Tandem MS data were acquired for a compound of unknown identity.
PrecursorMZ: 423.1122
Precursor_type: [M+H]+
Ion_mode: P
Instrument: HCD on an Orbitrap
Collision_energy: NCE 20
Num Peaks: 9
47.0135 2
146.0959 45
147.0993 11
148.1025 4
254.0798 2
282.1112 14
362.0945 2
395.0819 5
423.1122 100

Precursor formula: C21H19N4O4S+
Empirical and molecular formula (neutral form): C21H18N4O4S
Degree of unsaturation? 15
Anyone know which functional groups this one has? ester, aniline nitrogen, sulfonamide, benzene ring, pyridine, imidazole
Enter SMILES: CCOC(=O)c1cnc2ccc(-c3cncc(NS(=O)(=O)c4ccccc4)c3)cn12
